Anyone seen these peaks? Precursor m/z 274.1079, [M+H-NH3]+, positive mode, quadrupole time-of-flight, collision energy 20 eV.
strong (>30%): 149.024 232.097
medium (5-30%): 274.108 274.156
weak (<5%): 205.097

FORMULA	C15H18N2O4
FRAGMENTS	232.097 C13H14NO3+, 149.024 C8H5O3+
SMILES	NC(=O)CC1CCCCN1C(=O)c1ccc(C(=O)O)cc1
NAME	4-[2-(carbamoylmethyl)piperidine-1-carbonyl]benzoic acid
